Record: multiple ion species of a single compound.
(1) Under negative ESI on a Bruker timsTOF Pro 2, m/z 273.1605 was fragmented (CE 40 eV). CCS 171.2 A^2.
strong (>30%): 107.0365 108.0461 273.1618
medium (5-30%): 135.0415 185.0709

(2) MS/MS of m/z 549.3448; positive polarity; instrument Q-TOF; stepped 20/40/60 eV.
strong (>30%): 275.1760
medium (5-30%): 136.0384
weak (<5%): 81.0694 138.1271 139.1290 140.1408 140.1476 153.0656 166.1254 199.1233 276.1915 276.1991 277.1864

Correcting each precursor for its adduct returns 274.1678 from 273.1605 as [M-H]-, 274.1688 from 549.3448 as [2M+H]+.
Q: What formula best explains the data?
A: C16H22N2O2
Q: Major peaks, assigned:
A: from the [M-H]- precursor, 185.0709 C11H9N2O-, 108.0461 C6H6NO-, 107.0365 C6H5NO-
Q: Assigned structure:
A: Cc1cc(=O)[nH]cc1C(=O)N1C(C)CC2CCCCC21
